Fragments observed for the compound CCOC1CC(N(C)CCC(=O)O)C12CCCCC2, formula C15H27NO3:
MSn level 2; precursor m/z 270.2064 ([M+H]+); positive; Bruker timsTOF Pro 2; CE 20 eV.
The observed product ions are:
**Tall (> 30 %)** 121.102 [C9H13+] / 270.207 [C15H28NO3+]
**Medium (5–30 %)** 79.055 [C6H7+] / 85.065 [C5H9O+] / 93.070 [C7H9+] / 139.112 [C9H15O+] / 167.144 [C11H19O+] / 224.165 [C13H22NO2+]
Collision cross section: 164.0
